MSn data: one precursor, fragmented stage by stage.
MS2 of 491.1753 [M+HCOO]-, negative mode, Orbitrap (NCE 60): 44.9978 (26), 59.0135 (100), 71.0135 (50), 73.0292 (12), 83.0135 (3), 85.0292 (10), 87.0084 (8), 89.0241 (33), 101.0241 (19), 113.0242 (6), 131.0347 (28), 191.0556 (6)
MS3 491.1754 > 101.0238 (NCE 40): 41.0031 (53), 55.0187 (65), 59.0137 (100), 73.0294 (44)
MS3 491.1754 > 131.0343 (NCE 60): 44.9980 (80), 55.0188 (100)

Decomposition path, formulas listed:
C21H31O13- -(C17H26O10)-> C4H5O3-
C21H31O13- -(C16H24O9)-> C5H7O4-
Q: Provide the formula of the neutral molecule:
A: C20H30O11
Q: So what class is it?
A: Organooxygen compounds / Carbohydrates and carbohydrate conjugates
Q: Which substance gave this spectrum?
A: 2-(4-methoxyphenyl)ethyl 6-O-a-L-arabinopyranosyl-b-D-glucopyranoside
Q: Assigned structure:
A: COc1ccc(CCOC2OC(COC3OCC(O)C(O)C3O)C(O)C(O)C2O)cc1
